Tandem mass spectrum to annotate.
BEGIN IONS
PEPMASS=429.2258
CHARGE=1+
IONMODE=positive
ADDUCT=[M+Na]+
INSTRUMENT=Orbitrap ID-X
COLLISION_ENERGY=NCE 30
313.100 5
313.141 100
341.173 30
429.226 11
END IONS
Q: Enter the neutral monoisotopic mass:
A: 406.2355
Q: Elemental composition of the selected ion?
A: C23H34NaO6+
Q: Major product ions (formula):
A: 341.173 C19H26NaO4+, 313.141 C17H22NaO4+
Q: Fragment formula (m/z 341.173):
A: C19H26NaO4+
Q: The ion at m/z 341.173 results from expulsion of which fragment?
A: C4H8O2
Q: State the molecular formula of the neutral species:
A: C23H34O6
Q: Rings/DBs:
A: 7
Q: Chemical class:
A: Terpene lactones
Q: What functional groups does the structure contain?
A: ester, lactone
Q: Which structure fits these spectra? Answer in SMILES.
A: C=C1C(=O)OC2CC(C)=C(C(C)CCCOC(C)=O)C(OC(=O)CC(C)CC)C12
